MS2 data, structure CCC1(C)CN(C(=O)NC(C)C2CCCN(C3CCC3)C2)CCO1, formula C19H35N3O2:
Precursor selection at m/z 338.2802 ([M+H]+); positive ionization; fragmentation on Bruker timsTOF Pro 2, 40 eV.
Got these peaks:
98.0972 106 C6H12N+
112.1128 31 C7H14N+
130.1230 27 C7H16NO+
155.1188 179 C8H15N2O+
156.1026 26 C8H14NO2+
166.1597 83 C11H20N+
167.1184 55 C9H15N2O+
209.1653 999 C12H21N2O+
CCS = 190.1
